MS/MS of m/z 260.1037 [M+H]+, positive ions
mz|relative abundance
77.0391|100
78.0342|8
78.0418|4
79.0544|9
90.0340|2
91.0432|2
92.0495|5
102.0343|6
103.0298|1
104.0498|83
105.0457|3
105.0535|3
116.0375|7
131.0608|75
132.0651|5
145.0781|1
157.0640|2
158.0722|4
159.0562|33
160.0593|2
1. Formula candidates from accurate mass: C7H19Cl2N5O (-0.9 ppm), C13H13N3O3 (+2.8 ppm), C7H14N7O2P (+6.8 ppm); 21 CHNOPSFCl formulas within 10 ppm
2. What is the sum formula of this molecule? C13H13N3O3
3. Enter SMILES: Cc1ccn2cc(C(=O)NC3(C(=O)O)CC3)nc2c1
4. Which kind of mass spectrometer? Bruker timsTOF Pro 2
5. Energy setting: 60 eV
6. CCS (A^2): 160.7
